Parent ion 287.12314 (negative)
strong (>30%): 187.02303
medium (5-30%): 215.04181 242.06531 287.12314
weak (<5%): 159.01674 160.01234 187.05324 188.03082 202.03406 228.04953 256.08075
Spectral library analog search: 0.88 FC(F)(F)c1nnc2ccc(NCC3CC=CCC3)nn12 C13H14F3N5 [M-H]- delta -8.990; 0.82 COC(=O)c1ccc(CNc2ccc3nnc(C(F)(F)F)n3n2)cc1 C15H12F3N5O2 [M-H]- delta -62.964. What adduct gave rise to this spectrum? [M-H]-. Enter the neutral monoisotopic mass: 288.1310. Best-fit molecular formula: C11H15F3N6. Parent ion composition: C11H14F3N6-. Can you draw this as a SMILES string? CCN(C)CCNc1ccc2nnc(C(F)(F)F)n2n1. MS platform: Orbitrap ID-X. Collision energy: NCE 30.
